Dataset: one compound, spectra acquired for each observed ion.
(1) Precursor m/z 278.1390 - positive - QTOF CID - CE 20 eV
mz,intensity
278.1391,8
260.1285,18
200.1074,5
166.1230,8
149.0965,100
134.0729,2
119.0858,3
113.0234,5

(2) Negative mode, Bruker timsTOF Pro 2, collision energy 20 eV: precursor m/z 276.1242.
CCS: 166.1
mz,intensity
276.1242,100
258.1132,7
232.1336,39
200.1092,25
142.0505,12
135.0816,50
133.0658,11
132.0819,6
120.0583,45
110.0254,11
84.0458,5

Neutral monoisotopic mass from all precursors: 277.1317 from 278.1390 as [M+H]+, 277.1315 from 276.1242 as [M-H]-.
Question: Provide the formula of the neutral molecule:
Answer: C15H19NO4
Question: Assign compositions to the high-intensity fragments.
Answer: from the [M-H]- precursor, 232.1336 C14H18NO2-, 200.1092 C13H14NO-, 142.0505 C6H8NO3-, 135.0816 C9H11O-, 120.0583 C8H8O-
Question: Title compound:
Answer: 2-{[2-(2-methoxy-5-methylphenyl)ethyl]carbamoyl}cyclopropane-1-carboxylic acid
Question: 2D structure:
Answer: COc1ccc(C)cc1CCNC(=O)C1CC1C(=O)O
